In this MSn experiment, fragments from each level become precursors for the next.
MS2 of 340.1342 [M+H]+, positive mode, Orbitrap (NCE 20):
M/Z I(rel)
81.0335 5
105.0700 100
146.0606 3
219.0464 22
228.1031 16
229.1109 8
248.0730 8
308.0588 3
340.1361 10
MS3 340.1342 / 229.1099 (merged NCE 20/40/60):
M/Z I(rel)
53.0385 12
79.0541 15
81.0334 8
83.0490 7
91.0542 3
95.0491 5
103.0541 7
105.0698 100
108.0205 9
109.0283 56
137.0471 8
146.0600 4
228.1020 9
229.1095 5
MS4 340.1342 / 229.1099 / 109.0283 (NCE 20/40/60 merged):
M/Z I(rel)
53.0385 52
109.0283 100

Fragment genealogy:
C20H19FNO3+, minus C6H4FO gives C14H15NO2+, minus C8H10N gives C6H5O2+
Formula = C20H18FNO3
Smiles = c1cc(F)ccc1OCc1ccc(C(=O)NCc2ccc(C)cc2)o1
